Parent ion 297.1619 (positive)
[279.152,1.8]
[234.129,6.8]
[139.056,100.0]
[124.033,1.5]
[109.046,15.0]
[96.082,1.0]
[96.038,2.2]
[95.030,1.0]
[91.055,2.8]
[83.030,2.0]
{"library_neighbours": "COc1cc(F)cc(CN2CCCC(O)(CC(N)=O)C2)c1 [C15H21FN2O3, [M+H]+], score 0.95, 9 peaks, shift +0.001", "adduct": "[M+H]+", "formula": "C15H21FN2O3", "fragments": "234.129 C14H17FNO+; 139.056 C8H8FO+; 109.046 C7H6F+", "diagnostic_ions": "109.046 = fluorobenzyl", "smiles": "COc1ccc(F)c(CN2CCCC(O)(CC(N)=O)C2)c1", "instrument": "Bruker timsTOF Pro 2", "collision_energy": "40 eV"}
